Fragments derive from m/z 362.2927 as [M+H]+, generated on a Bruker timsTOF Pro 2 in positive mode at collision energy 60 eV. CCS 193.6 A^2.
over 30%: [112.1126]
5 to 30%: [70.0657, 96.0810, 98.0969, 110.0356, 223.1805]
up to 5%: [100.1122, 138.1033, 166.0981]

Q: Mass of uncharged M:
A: 361.2842
Q: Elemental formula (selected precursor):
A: C20H36N5O+
Q: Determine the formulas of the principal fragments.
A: 112.1126 C7H14N+, 110.0356 C4H4N3O+, 98.0969 C6H12N+, 96.0810 C6H10N+, 70.0657 C4H8N+
Q: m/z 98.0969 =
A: C6H12N+
Q: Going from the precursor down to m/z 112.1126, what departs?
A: C13H22N4O
Q: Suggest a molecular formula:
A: C20H35N5O
Q: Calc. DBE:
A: 6
Q: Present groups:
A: tertiary amine, urea, piperidine, pyrazole
Q: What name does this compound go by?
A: 3-[(4-methylpiperidin-1-yl)methyl]-N-[1-(2-methylpropyl)-1H-pyrazol-4-yl]piperidine-1-carboxamide
Q: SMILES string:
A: CC(C)Cn1cc(NC(=O)N2CCCC(CN3CCC(C)CC3)C2)cn1
